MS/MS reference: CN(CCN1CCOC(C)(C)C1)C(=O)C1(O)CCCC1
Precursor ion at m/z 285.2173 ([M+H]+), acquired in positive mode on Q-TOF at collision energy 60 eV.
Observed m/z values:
-----
  67.0548 : 6 C5H7+
  85.0656 : 13 C5H9O+
  86.0607 : 100 C4H8NO+
  98.0971 : 3 C6H12N+
  142.1233 : 3 C8H16NO+
  170.1182 : 3 C9H16NO2+
-----
CCS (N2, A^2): 167.7
